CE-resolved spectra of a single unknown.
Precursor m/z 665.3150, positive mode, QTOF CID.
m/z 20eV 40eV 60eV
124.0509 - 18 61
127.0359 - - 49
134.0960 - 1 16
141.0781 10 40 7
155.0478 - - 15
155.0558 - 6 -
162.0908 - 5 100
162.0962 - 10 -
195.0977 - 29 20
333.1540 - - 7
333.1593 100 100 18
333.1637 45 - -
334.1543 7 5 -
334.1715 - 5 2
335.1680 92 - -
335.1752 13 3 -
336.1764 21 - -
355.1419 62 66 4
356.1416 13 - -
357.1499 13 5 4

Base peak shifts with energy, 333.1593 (C21H21N2O2+) first, then 162.0908 (C10H12NO+) at the top of the ramp.
Question: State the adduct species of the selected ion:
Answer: [2M+H]+
Question: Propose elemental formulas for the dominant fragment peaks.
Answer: 333.1593 C21H21N2O2+, 162.0908 C10H12NO+, 155.0478 C11H7O+, 134.0960 C9H12N+
Question: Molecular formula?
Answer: C21H20N2O2
Question: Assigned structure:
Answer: CN(C)C(=O)c1ccc(CNC(=O)c2cccc3ccccc23)cc1
Question: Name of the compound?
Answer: N-{[4-(dimethylcarbamoyl)phenyl]methyl}naphthalene-1-carboxamide
